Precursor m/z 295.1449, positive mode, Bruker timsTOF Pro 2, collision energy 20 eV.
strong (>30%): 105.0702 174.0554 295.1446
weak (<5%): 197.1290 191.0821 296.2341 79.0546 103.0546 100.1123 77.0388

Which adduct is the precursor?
[M+H]+
Mass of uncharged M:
294.1368
Which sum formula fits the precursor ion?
C18H19N2O2+
Neutral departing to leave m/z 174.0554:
C8H11N
Which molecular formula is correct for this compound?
C18H18N2O2
What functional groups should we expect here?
amide; lactam; benzene ring
What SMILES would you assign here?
Cc1ccc(CNC(=O)c2ccc3c(c2)CCC(=O)N3)cc1
What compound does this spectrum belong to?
N-[(4-methylphenyl)methyl]-2-oxo-1,2,3,4-tetrahydroquinoline-6-carboxamide
